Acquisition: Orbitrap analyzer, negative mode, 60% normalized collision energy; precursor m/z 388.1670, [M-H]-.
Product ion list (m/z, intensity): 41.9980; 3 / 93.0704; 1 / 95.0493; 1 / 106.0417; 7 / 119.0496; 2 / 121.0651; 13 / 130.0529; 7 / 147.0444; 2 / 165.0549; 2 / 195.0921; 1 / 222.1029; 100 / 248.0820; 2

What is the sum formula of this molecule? C23H23N3O3
What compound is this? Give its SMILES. C1C(C)=CCC(C(=O)O)C1C(=O)Nc1ccc(-c2cn3cccc(C)c3n2)cc1
